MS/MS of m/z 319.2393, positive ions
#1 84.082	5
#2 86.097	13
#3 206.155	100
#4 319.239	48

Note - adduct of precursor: [M+H]+
Candidate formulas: C12H30N8S (+1.9 ppm), C19H30N2O2 (+4.1 ppm), C16H34N2O2S (-6.5 ppm), C24H30 (-8.6 ppm), C12H27FN8O (+8.9 ppm); 10 CHNOPSFCl formulas within 10 ppm
Formula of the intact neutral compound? C19H30N2O2
Annotated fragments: 206.155 C13H20NO+; 86.097 C5H12N+; 84.082 C5H10N+
Substructures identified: amide; primary amine; benzene ring; piperidine
Suggested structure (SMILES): CC(C)(C)C(N)C(=O)N1CCC(OCCc2ccccc2)CC1
Structure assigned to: (2S)-2-amino-3,3-dimethyl-1-[4-(2-phenylethoxy)piperidin-1-yl]butan-1-one
Which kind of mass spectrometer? Bruker timsTOF Pro 2
Collision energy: 20 eV
